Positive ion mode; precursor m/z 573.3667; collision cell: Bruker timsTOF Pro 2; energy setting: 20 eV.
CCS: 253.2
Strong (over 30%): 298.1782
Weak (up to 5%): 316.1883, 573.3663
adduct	[2M+Na]+
formula	C17H25NO2
fragments	298.1782 C17H25NNaO2+
